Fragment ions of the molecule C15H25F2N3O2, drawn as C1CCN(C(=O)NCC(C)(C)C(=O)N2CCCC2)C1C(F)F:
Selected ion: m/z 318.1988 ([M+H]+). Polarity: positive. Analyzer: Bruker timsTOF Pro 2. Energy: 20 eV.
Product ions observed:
Mass & RA & annotation \\
122.078 & 0.04 & C5H10F2N+ \\
148.057 & 0.03 & C6H8F2NO+ \\
197.129 & 0.52 & C10H17N2O2+ \\
219.131 & 0.06 & C10H17F2N2O+ \\
247.126 & 1.00 & C11H17F2N2O2+ \\
318.200 & 0.07 & C15H26F2N3O2+ \\
